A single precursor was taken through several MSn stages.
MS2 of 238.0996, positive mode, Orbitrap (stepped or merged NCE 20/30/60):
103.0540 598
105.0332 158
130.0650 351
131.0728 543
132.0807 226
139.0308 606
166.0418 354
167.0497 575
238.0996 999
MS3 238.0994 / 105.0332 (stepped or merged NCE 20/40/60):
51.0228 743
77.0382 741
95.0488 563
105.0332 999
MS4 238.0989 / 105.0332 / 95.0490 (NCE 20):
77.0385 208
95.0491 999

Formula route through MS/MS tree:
C13H17ClNO+, minus C6H12ClN gives C7H5O+
Adduct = [M+H-H2O]+
Formula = C13H18ClNO2
Smiles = CC1NC(C)(C)COC1(O)c1cccc(Cl)c1
Name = Radafaxine
